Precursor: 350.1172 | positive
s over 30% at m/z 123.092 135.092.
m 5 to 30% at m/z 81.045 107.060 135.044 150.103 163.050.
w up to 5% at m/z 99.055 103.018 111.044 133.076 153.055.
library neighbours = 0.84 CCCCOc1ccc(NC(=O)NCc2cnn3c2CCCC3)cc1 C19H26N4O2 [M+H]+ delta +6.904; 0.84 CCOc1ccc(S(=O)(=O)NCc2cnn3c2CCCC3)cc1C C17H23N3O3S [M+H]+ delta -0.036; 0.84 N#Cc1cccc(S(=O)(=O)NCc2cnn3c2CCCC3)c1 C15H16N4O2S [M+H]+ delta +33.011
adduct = [M+H]+
neutral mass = 349.1096
formula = C16H19N3O4S
precursor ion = C16H20N3O4S+
fragments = 150.103 C8H12N3+, 135.092 C8H11N2+, 135.044 C8H7O2+, 123.092 C7H11N2+, 107.060 C6H7N2+, 103.018 C7H3O+, 81.045 C4H5N2+
rdbe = 9
smiles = COC(=O)c1ccc(S(=O)(=O)NCc2cnn3c2CCCC3)cc1
instrument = Orbitrap ID-X
collision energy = NCE 60
